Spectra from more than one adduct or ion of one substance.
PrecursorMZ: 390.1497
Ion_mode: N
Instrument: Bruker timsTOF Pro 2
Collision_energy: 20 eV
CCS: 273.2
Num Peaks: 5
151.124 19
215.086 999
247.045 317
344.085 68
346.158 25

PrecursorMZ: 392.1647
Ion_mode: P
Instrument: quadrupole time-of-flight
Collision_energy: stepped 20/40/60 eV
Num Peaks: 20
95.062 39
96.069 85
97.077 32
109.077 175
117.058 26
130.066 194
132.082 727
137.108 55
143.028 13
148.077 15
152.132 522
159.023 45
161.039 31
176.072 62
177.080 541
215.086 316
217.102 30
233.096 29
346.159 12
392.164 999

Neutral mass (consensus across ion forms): 391.1570 from 390.1497 as [M-H]-, 391.1574 from 392.1647 as [M+H]+
Anyone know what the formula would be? C19H25N3O4S. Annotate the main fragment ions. from the [M-H]- precursor, 344.085 C17H16N2O4S-, 215.086 C9H15N2O2S-. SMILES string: Cc1nn(CC(C)C)c(C)c1S(=O)(=O)N1CCC(C(=O)O)c2ccccc21.
